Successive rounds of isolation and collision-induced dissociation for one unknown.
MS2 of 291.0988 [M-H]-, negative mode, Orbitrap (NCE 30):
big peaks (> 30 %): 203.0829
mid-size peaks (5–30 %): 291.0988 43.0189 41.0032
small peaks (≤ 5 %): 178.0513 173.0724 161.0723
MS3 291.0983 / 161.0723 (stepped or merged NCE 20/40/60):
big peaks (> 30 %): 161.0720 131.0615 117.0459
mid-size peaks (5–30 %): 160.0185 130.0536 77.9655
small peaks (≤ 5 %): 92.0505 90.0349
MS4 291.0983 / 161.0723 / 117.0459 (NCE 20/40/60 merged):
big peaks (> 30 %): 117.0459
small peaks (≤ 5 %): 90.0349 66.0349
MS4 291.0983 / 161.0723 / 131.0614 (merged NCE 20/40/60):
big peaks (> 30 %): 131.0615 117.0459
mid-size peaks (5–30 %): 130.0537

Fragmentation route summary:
C14H15N2O5-, minus C5H6O4 gives C9H9N2O-, minus C2H4O gives C7H5N2-
C14H15N2O5-, minus C5H6O4 gives C9H9N2O-, minus CH2O gives C8H7N2-
Empirical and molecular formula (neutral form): C14H16N2O5
Structure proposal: O1CCN(C(=O)c2ccc(NC(C)=O)cc2)CC1C(=O)O
